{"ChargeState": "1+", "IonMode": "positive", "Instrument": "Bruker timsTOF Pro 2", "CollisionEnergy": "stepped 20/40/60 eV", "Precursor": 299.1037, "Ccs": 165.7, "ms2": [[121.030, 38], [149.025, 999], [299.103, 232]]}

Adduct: [M+H]+
Neutral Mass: 298.0954
Formula: C16H14N2O4
Precursor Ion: C16H15N2O4+
Smiles: CC1CN(C(=O)c2cccc3c2OCO3)c2cccnc2O1
